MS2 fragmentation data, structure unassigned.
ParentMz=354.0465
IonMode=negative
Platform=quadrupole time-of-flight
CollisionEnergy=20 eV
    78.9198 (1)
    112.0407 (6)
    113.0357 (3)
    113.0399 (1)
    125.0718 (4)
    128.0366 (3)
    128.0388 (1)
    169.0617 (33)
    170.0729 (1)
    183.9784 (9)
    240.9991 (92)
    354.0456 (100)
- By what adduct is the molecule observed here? [M-H]-
- Identify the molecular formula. C14H18BrN3O3
- Give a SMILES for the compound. C(=O)(CNC(=O)CC)NCC(=O)Nc1ccc(Br)c(C)c1
